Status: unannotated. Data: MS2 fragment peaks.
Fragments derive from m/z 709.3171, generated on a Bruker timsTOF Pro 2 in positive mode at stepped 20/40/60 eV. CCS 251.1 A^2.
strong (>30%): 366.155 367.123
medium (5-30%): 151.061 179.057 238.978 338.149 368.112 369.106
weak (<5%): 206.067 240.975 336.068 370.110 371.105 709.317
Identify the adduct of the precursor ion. [2M+Na]+
Fragment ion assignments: 366.155 C17H21N5NaO3+, 151.061 C6H7N4O+
Top-ranked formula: C17H21N5O3
Canonical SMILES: Cc1nnnn1C(Cc1ccccc1)C(=O)N1CCCC(C(=O)O)C1
